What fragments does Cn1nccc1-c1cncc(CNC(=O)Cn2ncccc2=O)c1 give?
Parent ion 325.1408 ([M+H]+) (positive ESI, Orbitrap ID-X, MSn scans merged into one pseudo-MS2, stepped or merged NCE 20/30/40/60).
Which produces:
(42.034 : 0.117)
(54.034 : 0.170)
(81.045 : 0.372)
(97.039 : 0.582)
(109.040 : 1.000)
(117.057 : 0.108)
(127.050 : 0.134)
(137.034 : 0.653)
(160.087 : 0.155)
(172.087 : 0.097)
(189.113 : 0.549)
(325.141 : 0.450)
